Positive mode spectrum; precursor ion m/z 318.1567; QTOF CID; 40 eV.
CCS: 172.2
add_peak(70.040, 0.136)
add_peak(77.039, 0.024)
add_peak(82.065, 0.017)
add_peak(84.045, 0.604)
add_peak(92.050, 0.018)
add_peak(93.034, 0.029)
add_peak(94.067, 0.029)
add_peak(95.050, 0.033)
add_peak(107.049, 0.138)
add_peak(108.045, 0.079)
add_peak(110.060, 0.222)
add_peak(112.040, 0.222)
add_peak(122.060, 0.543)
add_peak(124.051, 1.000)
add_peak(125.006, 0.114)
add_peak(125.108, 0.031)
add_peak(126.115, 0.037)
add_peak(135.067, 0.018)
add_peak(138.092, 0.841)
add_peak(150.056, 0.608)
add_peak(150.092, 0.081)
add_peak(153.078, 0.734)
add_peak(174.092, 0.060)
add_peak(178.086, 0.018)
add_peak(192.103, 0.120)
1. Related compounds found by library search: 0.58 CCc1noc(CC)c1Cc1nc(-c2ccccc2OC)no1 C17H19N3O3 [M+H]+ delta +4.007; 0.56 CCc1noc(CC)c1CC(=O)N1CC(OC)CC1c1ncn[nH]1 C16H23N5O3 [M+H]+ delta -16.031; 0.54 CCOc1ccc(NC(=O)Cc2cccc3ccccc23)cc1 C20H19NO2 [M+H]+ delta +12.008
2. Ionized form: [M+H]+
3. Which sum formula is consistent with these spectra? C15H19N5O3
4. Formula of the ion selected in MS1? C15H20N5O3+
5. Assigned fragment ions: 153.078 C6H9N4O+; 150.056 C8H8NO2+; 138.092 C8H12NO+; 124.051 C5H6N3O+; 84.045 C4H6NO+
6. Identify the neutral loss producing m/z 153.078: C9H11NO2
7. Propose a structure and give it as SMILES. c1ncnn1CCC(=O)NCC(=O)Nc1ccc(OCC)cc1
